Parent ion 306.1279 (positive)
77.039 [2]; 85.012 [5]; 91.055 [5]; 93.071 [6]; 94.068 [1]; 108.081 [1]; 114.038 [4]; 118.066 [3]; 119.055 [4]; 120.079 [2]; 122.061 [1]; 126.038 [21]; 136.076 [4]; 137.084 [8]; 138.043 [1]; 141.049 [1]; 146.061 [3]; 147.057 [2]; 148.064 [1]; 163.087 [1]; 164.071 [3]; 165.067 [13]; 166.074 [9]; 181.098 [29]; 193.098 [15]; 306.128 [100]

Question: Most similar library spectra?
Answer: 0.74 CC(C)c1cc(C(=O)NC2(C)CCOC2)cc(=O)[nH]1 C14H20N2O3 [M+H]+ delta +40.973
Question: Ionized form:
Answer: [M+H]+
Question: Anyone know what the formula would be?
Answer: C15H19N3O2S
Question: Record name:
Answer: N-[(2,4-dimethyl-1,3-thiazol-5-yl)methyl]-2-hydroxy-6-(propan-2-yl)pyridine-4-carboxamide
Question: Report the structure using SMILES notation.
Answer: Cc1nc(C)c(CNC(=O)c2cc(O)nc(C(C)C)c2)s1
Question: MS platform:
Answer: Bruker timsTOF Pro 2
Question: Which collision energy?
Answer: 20/40/60 eV combined
Question: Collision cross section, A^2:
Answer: 185.0
